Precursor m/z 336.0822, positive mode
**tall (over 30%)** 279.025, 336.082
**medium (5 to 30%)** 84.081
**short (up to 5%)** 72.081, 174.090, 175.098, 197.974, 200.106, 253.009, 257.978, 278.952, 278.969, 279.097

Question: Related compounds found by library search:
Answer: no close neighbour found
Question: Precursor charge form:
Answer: [M+H]+
Question: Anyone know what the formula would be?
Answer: C14H18BrN5
Question: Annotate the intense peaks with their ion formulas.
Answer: 279.025 C11H12BrN4+, 84.081 C5H10N+
Question: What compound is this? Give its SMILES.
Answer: CN1CCN(c2ncnc3c2c(Br)cn3C2CC2)CC1
Question: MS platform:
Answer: Orbitrap ID-X
Question: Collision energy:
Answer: NCE 20%
